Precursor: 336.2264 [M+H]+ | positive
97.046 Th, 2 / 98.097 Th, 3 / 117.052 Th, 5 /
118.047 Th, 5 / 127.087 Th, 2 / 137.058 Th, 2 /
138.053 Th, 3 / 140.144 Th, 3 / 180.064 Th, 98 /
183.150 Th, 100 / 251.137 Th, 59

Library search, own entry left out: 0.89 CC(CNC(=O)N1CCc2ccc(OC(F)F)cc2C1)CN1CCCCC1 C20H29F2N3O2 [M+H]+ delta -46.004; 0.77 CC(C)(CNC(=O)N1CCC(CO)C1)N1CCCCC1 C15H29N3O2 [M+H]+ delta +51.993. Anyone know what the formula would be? C16H28F3N3O. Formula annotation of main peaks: 251.137 C11H18F3N2O+, 183.150 C10H19N2O+, 180.064 C7H9F3NO+, 118.047 C5H6F2N+, 117.052 C6H7F2+. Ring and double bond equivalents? 3. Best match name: N-[2-methyl-3-(piperidin-1-yl)propyl]-4-(trifluoromethyl)piperidine-1-carboxamide. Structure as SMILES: CC(CNC(=O)N1CCC(C(F)(F)F)CC1)CN1CCCCC1. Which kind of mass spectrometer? Bruker timsTOF Pro 2. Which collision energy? 40 eV. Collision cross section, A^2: 177.7.
